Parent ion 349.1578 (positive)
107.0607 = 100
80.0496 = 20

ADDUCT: [M+H]+
FORMULA: C18H24N2O3S
FRAGMENTS: 107.0607 C6H7N2+; 80.0496 C5H6N+
RDBE: 8
SMILES: CCOc1cc(C)c(S(=O)(=O)NCc2ccncc2)cc1C(C)C
INSTRUMENT: Orbitrap ID-X
COLLISION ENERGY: 60% (normalized)
